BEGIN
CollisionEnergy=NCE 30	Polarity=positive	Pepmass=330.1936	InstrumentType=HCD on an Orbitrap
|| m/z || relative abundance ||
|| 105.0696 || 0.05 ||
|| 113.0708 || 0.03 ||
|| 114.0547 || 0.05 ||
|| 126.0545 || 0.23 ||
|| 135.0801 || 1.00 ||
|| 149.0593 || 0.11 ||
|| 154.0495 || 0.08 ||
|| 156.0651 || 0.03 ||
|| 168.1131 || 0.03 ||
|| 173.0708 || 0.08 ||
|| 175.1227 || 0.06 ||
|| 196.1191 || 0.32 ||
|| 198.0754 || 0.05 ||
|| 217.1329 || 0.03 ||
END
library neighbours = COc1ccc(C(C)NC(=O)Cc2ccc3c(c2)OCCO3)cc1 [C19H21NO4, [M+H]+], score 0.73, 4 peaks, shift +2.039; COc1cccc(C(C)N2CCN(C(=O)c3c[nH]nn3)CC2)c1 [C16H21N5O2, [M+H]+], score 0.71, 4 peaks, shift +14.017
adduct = [M+H]+
candidate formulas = C11H29Cl2N7 (+0.5 ppm), C16H28ClN3O2 (-2.1 ppm), C9H25ClFN9O (+2.6 ppm), C11H25F2N5O4 (-3.5 ppm), C17H23N5O2 (+3.5 ppm); 11 CHNOPSFCl formulas within 5 ppm
formula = C17H23N5O2
smiles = COc1cccc(C(C)N2CCN(C(=O)c3cnnn3C)CC2)c1
name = 1-[1-(3-methoxyphenyl)ethyl]-4-(1-methyl-1H-1,2,3-triazole-5-carbonyl)piperazine
